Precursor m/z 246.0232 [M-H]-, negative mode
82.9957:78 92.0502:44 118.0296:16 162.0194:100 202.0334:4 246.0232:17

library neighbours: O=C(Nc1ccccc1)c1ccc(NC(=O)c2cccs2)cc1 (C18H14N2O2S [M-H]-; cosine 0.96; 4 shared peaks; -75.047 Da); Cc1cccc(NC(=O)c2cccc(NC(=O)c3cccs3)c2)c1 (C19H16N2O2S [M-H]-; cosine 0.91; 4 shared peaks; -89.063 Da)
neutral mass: 247.0303
candidate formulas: C10H3F2N5O (-0.4 ppm), C6H8F3NO6 (+0.4 ppm), C12H9NO3S (+0.7 ppm), C7H12F3NOS2 (-3.1 ppm), C6H15Cl2N3OS (-3.3 ppm); 13 CHNOPSFCl formulas within 5 ppm
formula: C12H9NO3S
precursor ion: C12H8NO3S-
neutral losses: CO2 (carbon dioxide) to 202.0334
groups: carboxylic acid; amide; benzene ring; thiophene
smiles: C(=O)(O)c1ccc(NC(=O)c2cccs2)cc1
instrument: Orbitrap ID-X
collision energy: NCE 30
